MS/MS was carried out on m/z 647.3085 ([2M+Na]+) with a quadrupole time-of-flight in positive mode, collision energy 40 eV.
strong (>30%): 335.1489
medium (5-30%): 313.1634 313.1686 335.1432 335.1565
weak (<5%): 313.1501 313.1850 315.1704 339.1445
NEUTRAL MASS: 312.1586
FORMULA: C17H20N4O2
